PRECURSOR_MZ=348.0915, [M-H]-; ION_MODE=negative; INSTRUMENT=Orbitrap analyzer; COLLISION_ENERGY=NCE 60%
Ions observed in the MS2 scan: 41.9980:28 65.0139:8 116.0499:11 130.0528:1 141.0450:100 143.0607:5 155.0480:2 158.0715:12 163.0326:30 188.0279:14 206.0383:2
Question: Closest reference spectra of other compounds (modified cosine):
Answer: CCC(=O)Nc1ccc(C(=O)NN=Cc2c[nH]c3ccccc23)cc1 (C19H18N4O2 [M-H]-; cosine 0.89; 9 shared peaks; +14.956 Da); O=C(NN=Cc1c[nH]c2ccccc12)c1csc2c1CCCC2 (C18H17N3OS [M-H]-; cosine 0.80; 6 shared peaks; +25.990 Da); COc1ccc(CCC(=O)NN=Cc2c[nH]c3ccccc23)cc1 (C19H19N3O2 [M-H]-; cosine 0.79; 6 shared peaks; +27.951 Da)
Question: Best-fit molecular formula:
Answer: C18H15N5OS
Question: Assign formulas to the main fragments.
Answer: 188.0279 C9H6N3S-, 163.0326 C8H7N2S-, 158.0715 C9H8N3-, 143.0607 C9H7N2-, 141.0450 C9H5N2-, 116.0499 C8H6N-, 65.0139 C3HN2-, 41.9980 CNO-
Question: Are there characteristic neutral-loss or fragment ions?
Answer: 41.9980 = cyanate
Question: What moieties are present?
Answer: amide, benzene ring, indole, thiophene, pyrazole
Question: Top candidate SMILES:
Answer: Cc1ccc(-c2cc(C(=O)NN=Cc3c[nH]c4ccccc34)n[nH]2)s1
